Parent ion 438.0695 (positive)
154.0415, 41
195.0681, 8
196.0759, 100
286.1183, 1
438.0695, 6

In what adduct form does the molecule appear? [M+H]+
Neutral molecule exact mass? 437.0635
Formula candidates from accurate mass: C22H14Cl2FN5 (+2.7 ppm), C19H20ClN3O3S2 (-2.8 ppm), C12H20FNO13S (-3.9 ppm), C27H16ClNOS (-4.3 ppm); 159 CHNOPSFCl formulas within 5 ppm
Assigned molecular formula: C19H20ClN3O3S2
Which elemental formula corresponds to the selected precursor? C19H21ClN3O3S2+
Q: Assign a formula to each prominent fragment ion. 195.0681 C10H12ClN2+, 154.0415 C8H9ClN+
Compound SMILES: CCc1cc(-c2csc(S(=O)(=O)N3CCN(c4ccc(Cl)cc4)CC3)c2)on1
What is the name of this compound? 1-(4-CHLOROPHENYL)-4-{[4-(3-ETHYL-1,2-OXAZOL-5-YL)THIOPHEN-2-YL]SULFONYL}PIPERAZINE
Which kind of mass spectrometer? Orbitrap ID-X
Which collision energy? 30% (normalized)
